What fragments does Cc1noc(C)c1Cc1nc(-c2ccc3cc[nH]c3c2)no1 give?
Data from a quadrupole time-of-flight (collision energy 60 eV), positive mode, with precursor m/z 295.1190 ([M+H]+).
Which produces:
68.0509 | 3% "C4H6N+"
77.0397 | 8% "C6H5+"
78.0349 | 8% "C5H4N+"
89.0394 | 43%
102.0343 | 8%
104.0505 | 94%
116.0503 | 51% "C8H6N+"
117.0579 | 100% "C8H7N+"
129.0450 | 62%
131.0612 | 16%
156.0564 | 98% "C9H6N3+"
Ion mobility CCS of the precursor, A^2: 177.5
